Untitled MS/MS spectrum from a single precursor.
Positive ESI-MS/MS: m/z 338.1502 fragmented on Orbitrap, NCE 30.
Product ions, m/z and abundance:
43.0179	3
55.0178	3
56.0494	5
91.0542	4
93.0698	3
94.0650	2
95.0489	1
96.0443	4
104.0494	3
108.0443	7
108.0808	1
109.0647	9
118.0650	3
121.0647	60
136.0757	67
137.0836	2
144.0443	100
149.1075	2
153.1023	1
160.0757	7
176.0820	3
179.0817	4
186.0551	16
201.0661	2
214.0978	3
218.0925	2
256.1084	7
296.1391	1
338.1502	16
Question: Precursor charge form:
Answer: [M+H]+
Question: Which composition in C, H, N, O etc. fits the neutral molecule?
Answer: C19H19N3O3
Question: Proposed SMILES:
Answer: CCC(=NNC(=O)c1c(-c2ccccc2)noc1C)c1ccc(C)o1
